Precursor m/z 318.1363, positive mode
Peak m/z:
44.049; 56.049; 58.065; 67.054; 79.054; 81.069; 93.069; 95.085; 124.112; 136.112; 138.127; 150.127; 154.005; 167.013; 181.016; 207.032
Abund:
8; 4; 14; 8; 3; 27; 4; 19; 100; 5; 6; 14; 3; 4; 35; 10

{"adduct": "[M+H]+", "neutral_mass": "317.1295", "candidate_formulas": "C15H16FN5O2 (+0.7 ppm), C12H25F2NO2S2 (-1.4 ppm), C17H20ClN3O (-1.5 ppm), C14H23NO5S (-2.1 ppm); 19 CHNOPSFCl formulas within 5 ppm", "formula": "C17H20ClN3O", "fragments": "181.016 C8H6ClN2O+; 124.112 C8H14N+; 95.085 C7H11+; 81.069 C6H9+; 58.065 C3H8N+", "groups": "tertiary amine, benzene ring, pyrrolidine, aryl chloride", "smiles": "n1c(N2CC(N3CC4CCCC4C3)C2)oc2ccc(Cl)cc12", "instrument": "Orbitrap ID-X", "collision_energy": "60% (normalized)"}
